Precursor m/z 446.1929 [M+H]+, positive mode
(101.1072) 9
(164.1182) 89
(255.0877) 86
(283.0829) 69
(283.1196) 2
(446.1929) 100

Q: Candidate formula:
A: C23H23N7O3
Q: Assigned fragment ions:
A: 283.0829 C14H11N4O3+, 255.0877 C13H11N4O2+, 164.1182 C9H14N3+, 101.1072 C5H13N2+
Q: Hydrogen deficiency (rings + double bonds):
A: 16
Q: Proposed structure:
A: COc1ccc(-c2cc3c(=O)n(CC(=O)N4CCN(c5ccccn5)CC4)ncn3n2)cc1
Q: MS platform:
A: Orbitrap ID-X
Q: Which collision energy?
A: NCE 20%
